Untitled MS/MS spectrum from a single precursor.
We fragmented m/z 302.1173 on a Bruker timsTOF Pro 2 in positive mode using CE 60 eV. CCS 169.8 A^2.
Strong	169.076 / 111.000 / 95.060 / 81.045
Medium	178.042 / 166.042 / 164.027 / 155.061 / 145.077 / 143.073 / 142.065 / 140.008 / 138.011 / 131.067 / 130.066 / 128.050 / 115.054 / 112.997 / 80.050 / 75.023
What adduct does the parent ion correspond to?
[M+H]+
Proposed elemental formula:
C15H16ClN5
Tentative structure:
CCc1c(NCc2cn[nH]c2)cnn1-c1ccccc1Cl
